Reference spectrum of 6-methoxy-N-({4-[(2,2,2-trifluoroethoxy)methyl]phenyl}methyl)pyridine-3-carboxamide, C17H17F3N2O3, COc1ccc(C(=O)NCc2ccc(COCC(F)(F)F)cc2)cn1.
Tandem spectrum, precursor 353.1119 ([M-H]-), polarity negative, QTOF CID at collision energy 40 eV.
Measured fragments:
68.996 999 CF3-
99.005 816
99.007 320 C2H2F3O-
99.009 155
108.046 435 C6H6NO-
116.051 309
238.074 936 C14H10N2O2-
253.100 605
